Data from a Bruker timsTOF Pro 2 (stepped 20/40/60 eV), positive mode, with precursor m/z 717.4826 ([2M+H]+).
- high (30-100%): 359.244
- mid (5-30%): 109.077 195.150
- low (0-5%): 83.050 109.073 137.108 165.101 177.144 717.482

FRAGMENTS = 359.244 C20H31N4O2+, 195.150 C11H19N2O+, 109.077 C6H9N2+
FORMULA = C20H30N4O2
RDBE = 8
SMILES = C(C)(Cc1c(C)n[nH]c1C)C(=O)N1C2CCC1CN(C(=O)C1(C)CC1)C2
